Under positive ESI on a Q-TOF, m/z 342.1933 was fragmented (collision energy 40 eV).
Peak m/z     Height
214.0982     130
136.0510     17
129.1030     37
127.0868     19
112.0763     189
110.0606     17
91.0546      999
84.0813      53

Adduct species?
[M+H]+
Formula:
C18H23N5O2
Fragment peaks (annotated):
214.0982 C12H12N3O+, 112.0763 C6H10NO+, 91.0546 C7H7+
Any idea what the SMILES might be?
n1c(C)cc(NC(=O)N2CCC(C(N)=O)CC2)n1Cc1ccccc1
